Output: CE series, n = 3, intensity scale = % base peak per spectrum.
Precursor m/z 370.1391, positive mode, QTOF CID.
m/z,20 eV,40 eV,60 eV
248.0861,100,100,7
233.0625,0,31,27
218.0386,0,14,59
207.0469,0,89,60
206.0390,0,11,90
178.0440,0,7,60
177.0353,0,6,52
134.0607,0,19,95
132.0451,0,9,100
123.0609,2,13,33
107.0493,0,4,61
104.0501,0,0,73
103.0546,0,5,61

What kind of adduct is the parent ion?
[M+H]+
Q: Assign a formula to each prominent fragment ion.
248.0861 C12H14N3OS+; 233.0625 C11H11N3OS+; 218.0386 C10H8N3OS+; 207.0469 C9H9N3OS+; 206.0390 C9H8N3OS+; 123.0609 C8H8F+; 107.0493 C7H7O+; 103.0546 C8H7+
Neutral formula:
C20H20FN3OS
Structure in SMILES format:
C=CCn1c(SC(C)c2ccc(F)cc2)nnc1-c1ccccc1OC
